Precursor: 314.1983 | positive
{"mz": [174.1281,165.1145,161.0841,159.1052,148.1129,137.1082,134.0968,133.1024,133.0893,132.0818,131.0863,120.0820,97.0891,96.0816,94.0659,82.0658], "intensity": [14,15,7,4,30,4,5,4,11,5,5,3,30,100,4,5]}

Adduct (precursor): [M+H]+
State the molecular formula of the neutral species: C17H23N5O
Which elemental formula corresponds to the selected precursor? C17H24N5O+
Elucidated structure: Cc1ccc(NC(=O)C(C)N2CCC(n3ccnn3)C2)c(C)c1
What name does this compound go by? N-(2,4-dimethylphenyl)-2-[3-(1H-1,2,3-triazol-1-yl)pyrrolidin-1-yl]propanamide
Instrument: Bruker timsTOF Pro 2
CE: 40 eV
CCS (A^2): 178.8
